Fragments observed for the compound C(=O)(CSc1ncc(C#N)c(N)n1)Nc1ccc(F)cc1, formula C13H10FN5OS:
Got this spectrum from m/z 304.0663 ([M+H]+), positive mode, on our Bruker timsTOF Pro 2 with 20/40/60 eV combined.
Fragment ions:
moz = [71.990, 79.029, 106.040, 124.056, 135.997, 165.024, 167.019, 193.018, 195.014]
rel = [17, 16, 49, 3, 3, 85, 5, 100, 6]
ion = ["C2H2NS+", "C4H3N2+", "C5H4N3+", "C7H7FN+", "C5H2N3S+", "", "C8H6FNS+", "C7H5N4OS+", ""]
Ion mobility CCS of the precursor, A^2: 172.5
